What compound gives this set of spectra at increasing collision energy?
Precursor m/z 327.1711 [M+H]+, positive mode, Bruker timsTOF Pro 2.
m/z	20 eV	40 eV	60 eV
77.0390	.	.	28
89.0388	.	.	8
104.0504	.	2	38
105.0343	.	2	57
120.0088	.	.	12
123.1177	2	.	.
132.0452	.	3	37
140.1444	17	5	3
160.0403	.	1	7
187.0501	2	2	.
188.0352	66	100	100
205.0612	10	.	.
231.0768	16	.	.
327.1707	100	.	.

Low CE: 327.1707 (C19H23N2O3+) most intense. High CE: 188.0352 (C10H6NO3+) most intense.
Fragments	231.0768 C12H11N2O3+; 188.0352 C10H6NO3+; 140.1444 C9H18N+; 132.0452 C8H6NO+; 120.0088 C6H2NO2+; 105.0343 C7H5O+; 104.0504 C7H6N+; 77.0390 C6H5+
Formula	C19H22N2O3
Smiles	c1(=O)[nH]c(-c2ccco2)ccc1C(=O)N1C(C)CC2CCCCC21
